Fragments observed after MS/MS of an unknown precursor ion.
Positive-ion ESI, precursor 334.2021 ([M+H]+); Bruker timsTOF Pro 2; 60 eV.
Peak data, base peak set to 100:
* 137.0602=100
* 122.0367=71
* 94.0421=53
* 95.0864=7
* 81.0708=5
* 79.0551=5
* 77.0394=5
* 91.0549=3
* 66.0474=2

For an [M+H]+ ion, the uncharged species has mass 334.2021 - 1.0073 = 333.1948 Da.
Of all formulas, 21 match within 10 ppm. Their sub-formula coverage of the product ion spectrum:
C12H27N7O2S +0.4 ppm, 100%
C19H27NO4 +2.4 ppm, 100%
C17H24FN5O -5.0 ppm, 100%
C13H28N5O3P +5.5 ppm, 100%
C12H24FN7O3 +7.1 ppm, 100%
Result: C19H27NO4 (+2.4 ppm, RDBE 7). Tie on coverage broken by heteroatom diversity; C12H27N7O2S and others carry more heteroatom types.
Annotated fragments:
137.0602 C8H9O2+, loss of C11H19NO2
122.0367 C7H6O2+, loss of C12H22NO2
95.0864 C7H11+, loss of C12H17NO4
94.0421 C6H6O+, loss of C13H22NO3
81.0708 C6H9+, loss of C13H19NO4
79.0551 C6H7+, loss of C13H21NO4
77.0394 C6H5+, loss of C13H23NO4; phenyl
Fragments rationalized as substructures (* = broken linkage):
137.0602 *Cc1ccc(O)c(OC)c1
122.0367 *c1ccc(O)c(OC)c1
95.0864 *CC1CCCCC1*
94.0421 *c1ccc(O)c(*)c1
The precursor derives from N-cyclopropyl-N-[(4-hydroxy-3-methoxyphenyl)methyl]-2-[(1S,2R)-2-hydroxycyclohexyl]acetamide (C19H27NO4), SMILES COc1cc(CN(C(=O)CC2CCCCC2O)C2CC2)ccc1O.
Stereochemistry: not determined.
